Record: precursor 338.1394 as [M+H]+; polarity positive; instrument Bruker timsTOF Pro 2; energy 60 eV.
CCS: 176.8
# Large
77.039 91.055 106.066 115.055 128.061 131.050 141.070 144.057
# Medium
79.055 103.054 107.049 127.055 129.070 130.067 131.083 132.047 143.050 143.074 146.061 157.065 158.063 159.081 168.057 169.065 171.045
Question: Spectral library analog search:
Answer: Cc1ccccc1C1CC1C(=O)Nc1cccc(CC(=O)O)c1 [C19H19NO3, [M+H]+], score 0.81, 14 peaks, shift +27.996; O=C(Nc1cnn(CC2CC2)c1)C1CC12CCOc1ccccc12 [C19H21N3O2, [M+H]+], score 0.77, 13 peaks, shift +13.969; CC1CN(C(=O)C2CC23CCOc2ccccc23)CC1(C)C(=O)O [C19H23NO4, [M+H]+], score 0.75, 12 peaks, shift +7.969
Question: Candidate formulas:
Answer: C17H20FNO5 (-1.3 ppm), C12H21ClFN5O3 (+1.3 ppm), C20H19NO4 (+2.1 ppm); 55 CHNOPSFCl formulas within 10 ppm
Question: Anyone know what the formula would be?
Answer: C20H19NO4
Question: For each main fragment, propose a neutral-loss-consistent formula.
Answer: 144.057 C10H8O+, 141.070 C11H9+, 115.055 C9H7+
Question: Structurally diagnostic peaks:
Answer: 91.055 = benzyl/tropylium, 77.039 = phenyl
Question: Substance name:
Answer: 2-(3-{[(3'R,4S)-2,3-dihydrospiro[1-benzopyran-4,1'-cyclopropan]-3'-yl]amido}phenyl)acetic acid
Question: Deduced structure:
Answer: O=C(O)Cc1cccc(NC(=O)C2CC23CCOc2ccccc23)c1
